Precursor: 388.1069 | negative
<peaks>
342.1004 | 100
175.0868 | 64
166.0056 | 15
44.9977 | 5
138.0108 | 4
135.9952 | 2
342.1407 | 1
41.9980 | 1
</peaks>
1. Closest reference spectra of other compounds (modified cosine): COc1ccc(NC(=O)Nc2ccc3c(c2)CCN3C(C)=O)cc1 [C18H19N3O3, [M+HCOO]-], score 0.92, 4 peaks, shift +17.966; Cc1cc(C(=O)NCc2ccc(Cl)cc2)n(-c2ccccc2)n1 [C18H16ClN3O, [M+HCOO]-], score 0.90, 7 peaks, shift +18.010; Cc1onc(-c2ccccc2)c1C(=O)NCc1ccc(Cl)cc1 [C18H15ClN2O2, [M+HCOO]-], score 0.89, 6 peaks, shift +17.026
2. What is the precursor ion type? [M+HCOO]-
3. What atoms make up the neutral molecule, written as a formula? C18H18ClN3O2
4. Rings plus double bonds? 11
5. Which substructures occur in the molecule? lactam, urea, benzene ring, aryl chloride
6. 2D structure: c12ccc(NC(=O)NCc3ccc(Cl)cc3)cc1CCC(=O)N2C
7. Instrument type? Orbitrap ID-X
8. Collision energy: 20% (normalized)
